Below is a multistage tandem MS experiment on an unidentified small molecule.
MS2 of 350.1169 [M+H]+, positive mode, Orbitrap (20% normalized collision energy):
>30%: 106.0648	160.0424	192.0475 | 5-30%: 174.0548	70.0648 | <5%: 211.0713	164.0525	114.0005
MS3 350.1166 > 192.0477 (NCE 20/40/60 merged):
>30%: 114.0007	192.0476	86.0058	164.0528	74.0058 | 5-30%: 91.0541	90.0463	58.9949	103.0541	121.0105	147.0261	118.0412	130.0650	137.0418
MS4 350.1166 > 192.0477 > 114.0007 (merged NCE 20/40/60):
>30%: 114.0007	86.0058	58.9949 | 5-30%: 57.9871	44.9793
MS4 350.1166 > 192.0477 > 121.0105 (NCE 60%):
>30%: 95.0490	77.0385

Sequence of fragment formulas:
C16H20N3O4S+ -(C6H10N2O3)-> C10H10NOS+ -(C6H6)-> C4H4NOS+
formula	C16H19N3O4S
np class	Amino acids and Peptides; β-lactams
smiles	CC1(C)SC2C(NC(=O)C(N)c3ccccc3)C(=O)N2C1C(=O)O
name	Ampicillin
